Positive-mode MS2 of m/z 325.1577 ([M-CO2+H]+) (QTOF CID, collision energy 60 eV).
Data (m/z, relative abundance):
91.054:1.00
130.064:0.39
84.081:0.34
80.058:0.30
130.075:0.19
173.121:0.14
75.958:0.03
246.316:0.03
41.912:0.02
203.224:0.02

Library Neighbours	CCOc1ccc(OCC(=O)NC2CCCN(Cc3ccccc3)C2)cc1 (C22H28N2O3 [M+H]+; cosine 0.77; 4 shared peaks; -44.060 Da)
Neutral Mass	368.1406
Formula	C17H24N2O5S
Precursor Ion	C16H25N2O3S+
Diagnostic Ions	91.054 = benzyl/tropylium; 84.081 = tetrahydropyridinium (piperidine type)
Smiles	CC(C)(C(=O)O)C(=O)NCc1cccc(S(=O)(=O)N2CCCCC2)c1
